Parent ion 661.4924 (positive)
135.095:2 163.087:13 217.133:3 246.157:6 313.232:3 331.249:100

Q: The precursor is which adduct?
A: [2M+H]+
Q: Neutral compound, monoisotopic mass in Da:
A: 330.2420
Q: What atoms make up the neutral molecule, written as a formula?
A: C19H30N4O
Q: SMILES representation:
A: C1CC(N2CCCCC2)CCN1C(=O)Cc1cnn2c1CCCC2
Q: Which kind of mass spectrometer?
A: Bruker timsTOF Pro 2
Q: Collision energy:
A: stepped 20/40/60 eV
Q: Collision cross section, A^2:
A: 260.5
